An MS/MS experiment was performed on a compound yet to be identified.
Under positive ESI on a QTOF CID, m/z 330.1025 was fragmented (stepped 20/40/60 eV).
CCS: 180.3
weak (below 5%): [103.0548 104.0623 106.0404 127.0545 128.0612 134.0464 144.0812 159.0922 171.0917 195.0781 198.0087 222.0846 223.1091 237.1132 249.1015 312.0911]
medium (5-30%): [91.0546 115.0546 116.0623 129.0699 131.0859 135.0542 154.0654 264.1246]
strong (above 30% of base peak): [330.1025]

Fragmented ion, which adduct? [M+H]+. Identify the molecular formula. C15H15N5O2S. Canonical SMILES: O=S(=O)(Nc1nc2cnccn2n1)c1ccc2c(c1)CCCC2.
